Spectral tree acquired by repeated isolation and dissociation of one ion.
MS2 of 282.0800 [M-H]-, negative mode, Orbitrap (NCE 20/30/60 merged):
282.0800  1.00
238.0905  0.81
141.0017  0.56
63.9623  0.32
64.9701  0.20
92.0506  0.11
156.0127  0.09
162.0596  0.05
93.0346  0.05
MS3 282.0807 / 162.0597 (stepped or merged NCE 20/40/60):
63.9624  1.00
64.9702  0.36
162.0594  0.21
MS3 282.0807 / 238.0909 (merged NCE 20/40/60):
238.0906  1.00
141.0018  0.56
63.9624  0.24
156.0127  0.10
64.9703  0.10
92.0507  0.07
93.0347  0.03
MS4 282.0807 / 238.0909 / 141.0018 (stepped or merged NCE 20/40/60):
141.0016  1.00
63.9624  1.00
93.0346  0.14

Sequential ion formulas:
C13H16NO4S-, minus C7H4O2 gives C6H12NO2S-
C13H16NO4S-, minus CO2 gives C12H16NO2S-, minus C6H11N gives C6H5O2S-
FORMULA: C13H17NO4S
SMILES: O=C(O)CC1CCCN(S(=O)(=O)c2ccccc2)C1
NAME: [1-(Phenylsulfonyl)piperidin-3-yl]acetic acid
